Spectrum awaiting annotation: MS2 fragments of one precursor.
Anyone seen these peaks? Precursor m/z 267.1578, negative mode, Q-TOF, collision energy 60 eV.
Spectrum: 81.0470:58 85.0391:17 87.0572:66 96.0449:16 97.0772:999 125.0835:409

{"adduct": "[M-H]-", "precursor_ion": "C11H19N6O2-", "formula": "C11H20N6O2", "rdbe": "5", "smiles": "CC(NC(=O)C(C)n1nnnc1C(C)(C)C)C(N)=O"}
